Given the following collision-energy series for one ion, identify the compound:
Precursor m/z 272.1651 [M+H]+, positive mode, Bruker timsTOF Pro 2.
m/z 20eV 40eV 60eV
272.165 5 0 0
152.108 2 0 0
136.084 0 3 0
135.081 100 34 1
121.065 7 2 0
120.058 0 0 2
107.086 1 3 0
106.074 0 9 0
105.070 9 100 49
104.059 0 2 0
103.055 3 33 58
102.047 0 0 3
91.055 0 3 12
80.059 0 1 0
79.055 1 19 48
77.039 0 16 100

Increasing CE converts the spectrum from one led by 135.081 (C9H11O+) to one led by 77.039 (C6H5+).
formula: C17H21NO2
smiles: COc1cccc(CNC(CO)c2ccccc2)c1C
